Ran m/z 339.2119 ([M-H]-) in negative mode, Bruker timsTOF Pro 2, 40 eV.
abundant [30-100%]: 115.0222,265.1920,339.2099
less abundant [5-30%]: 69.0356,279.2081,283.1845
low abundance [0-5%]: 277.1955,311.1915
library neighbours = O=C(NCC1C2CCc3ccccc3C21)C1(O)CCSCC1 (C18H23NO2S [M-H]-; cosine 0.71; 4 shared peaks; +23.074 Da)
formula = C18H32N2O2S
groups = amide, alcohol, tertiary amine, thioether, piperidine
smiles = O=C(NC1CCN(CC2CCCCC2)CC1)C1(O)CCSCC1
